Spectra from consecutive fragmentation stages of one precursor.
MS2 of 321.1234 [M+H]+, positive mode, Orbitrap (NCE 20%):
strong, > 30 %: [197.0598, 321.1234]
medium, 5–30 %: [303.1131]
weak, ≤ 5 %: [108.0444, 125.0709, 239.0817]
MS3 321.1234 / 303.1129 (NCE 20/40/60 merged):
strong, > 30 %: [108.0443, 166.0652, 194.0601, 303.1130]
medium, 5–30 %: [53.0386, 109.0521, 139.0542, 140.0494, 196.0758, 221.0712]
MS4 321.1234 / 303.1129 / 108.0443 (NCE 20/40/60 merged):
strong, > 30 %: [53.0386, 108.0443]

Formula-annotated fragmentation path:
C19H17N2O3+, minus H2O gives C19H15N2O2+, minus C13H9NO gives C6H6NO+
{"formula": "C19H16N2O3", "class": "Diphenylethers", "smiles": "Cc1ccc(C=NNC(=O)c2ccccc2Oc2ccccc2)o1"}
